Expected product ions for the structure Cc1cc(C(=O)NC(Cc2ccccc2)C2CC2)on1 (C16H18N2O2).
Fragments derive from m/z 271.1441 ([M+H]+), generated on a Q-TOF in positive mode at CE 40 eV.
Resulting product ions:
LARGE:
82.0290 [C4H4NO+] / 91.0548 [C7H7+] / 105.0707 [C8H9+] / 110.0244 [C5H4NO2+] / 117.0707 [C9H9+] / 130.0787 [C10H10+] / 145.1019 [C11H13+]
MEDIUM:
103.0550 [C8H7+] / 115.0549 [C9H7+] / 116.0612 [C9H8+] / 127.0531 [C10H7+] / 128.0629 [C10H8+] / 129.0700 [C10H9+] / 143.0861 [C11H11+]
